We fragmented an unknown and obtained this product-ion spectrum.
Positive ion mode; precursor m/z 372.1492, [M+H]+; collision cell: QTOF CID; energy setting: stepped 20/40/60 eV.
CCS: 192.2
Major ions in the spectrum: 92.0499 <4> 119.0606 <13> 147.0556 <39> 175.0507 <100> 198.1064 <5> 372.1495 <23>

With [M+H]+ as the ion type, we get M = 372.1492 - 1.0073 = 371.1419.
81 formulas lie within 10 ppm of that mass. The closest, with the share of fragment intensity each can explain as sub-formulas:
C19H27Cl2NO2 +0.1 ppm, 100%
C18H21N5O2S +0.9 ppm, 100%
C13H16F3N9O -2.9 ppm, 100%
C13H22ClN9S +3.2 ppm, 100%
C18H21N5O2S or C19H27Cl2NO2? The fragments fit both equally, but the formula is C18H21N5O2S (+0.9 ppm, RDBE 11).
Interpreting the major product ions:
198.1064 C9H16N3S+, loss of C9H6N2O2
175.0507 C9H7N2O2+, loss of C9H15N3S
147.0556 C8H7N2O+, loss of C10H15N3OS
119.0606 C7H7N2+, loss of C11H15N3O2S
92.0499 C6H6N+, loss of C12H16N4O2S
Candidate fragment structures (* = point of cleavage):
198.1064 *N1CCC(Nc2nc(C)cs2)CC1
175.0507 *C(=O)c1ccc2[nH]c(=O)n(C)c2c1
147.0556 *c1ccc2[nH]c(=O)n(C)c2c1
Candidate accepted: c1(=O)[nH]c2ccc(C(=O)N3CCC(Nc4nc(C)cs4)CC3)cc2n1C, C18H21N5O2S.
